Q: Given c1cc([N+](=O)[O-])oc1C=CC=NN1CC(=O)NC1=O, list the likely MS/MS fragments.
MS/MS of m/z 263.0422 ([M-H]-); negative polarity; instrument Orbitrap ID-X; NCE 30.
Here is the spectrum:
41.9981=100 (CNO-)
45.9930=12 (NO2-)
99.0194=5 (C3H3N2O2-)
